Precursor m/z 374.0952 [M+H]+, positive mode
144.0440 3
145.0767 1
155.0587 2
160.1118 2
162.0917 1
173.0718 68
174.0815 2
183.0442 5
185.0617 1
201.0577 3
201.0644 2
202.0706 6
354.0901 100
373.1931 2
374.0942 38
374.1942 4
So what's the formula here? C18H13F2N3O4. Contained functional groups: amide, benzene ring. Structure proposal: Cn1nc(CC(=O)Nc2ccc3c(c2)OC(F)(F)O3)c2ccccc2c1=O. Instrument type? Bruker timsTOF Pro 2. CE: 20 eV. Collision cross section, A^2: 188.3.
